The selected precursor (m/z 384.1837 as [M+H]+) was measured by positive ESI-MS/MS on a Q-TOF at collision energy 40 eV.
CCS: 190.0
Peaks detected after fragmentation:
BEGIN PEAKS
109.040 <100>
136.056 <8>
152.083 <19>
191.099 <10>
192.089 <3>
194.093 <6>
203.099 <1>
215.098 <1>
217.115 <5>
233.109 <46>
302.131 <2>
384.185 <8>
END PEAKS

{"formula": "C20H22FN5O2", "smiles": "Cc1nn(-c2ccccc2F)c(C)c1C1COCCN1C(=O)c1ccnn1C"}
